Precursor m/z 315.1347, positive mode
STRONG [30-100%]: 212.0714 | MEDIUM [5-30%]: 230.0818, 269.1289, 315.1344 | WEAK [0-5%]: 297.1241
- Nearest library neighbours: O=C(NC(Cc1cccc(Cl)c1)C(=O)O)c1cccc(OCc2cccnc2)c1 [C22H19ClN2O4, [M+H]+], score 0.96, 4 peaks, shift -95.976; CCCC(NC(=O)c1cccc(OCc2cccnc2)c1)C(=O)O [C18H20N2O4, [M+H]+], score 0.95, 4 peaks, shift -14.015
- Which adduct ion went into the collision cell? [M+H]+
- What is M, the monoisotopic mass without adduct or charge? 314.1267
- Which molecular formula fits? C17H18N2O4
- SMILES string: CCC(NC(=O)c1cccc(OCc2cccnc2)c1)C(=O)O
- MS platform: Bruker timsTOF Pro 2
- Which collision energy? 20 eV
- CCS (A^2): 168.3
